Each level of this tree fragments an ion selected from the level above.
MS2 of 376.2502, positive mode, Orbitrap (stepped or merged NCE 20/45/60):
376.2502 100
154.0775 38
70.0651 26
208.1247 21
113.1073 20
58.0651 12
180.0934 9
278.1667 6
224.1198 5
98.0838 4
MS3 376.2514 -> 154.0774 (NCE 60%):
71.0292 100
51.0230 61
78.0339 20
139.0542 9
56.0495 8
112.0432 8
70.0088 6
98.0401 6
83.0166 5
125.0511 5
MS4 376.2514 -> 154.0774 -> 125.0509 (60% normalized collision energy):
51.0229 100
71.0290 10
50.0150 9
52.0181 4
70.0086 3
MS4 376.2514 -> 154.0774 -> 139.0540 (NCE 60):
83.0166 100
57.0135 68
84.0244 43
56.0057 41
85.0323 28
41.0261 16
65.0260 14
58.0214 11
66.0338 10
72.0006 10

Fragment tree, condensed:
C20H31FN5O+ -(C13H22N2O)-> C7H9FN3+ -(CH3N)-> C6H6FN2+
C20H31FN5O+ -(C13H22N2O)-> C7H9FN3+ -(CH3)-> C6H6FN3+
By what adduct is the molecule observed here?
[M+H]+
Molecular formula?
C20H30FN5O
Best-matching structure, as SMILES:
N1(C)CCN(CC#CCOC2CCN(c3ncnc(CC)c3F)CC2)CC1
